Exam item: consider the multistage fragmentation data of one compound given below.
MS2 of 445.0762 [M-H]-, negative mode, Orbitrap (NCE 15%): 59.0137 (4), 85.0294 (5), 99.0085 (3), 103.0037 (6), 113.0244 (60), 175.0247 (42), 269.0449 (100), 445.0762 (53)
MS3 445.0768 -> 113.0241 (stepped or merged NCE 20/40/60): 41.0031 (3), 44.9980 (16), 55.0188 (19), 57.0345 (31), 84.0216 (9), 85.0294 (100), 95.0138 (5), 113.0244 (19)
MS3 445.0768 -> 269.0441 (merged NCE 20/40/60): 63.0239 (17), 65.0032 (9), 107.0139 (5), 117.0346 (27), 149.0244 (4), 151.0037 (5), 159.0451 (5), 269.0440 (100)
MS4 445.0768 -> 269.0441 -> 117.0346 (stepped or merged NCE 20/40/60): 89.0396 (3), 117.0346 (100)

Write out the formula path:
C21H17O11- -(C16H12O8)-> C5H5O3-
C21H17O11- -(C6H8O6)-> C15H9O5- -(C7H4O4)-> C8H5O-
Question: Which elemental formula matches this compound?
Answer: C21H18O11
Question: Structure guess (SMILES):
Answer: O=C(O)C1OC(Oc2cc(O)c3c(=O)cc(-c4ccc(O)cc4)oc3c2)C(O)C(O)C1O
Question: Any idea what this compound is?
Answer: apigenin-7-O-glucuronide
Question: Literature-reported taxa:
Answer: Tanacetum parthenium, Scutellaria baicalensis, Scutellaria albida, Salvia fruticosa and 59 more
